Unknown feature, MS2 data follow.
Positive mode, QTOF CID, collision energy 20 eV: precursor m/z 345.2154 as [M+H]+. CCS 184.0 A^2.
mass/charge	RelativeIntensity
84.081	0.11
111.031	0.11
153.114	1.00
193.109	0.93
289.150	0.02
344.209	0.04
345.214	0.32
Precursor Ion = C16H25N8O+
Diagnostic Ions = 84.081 = tetrahydropyridinium (piperidine type)
Formula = C16H24N8O
Smiles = n1cncn1C1CCCN(C(=O)Nc2ncn(C3CCCCC3)n2)C1
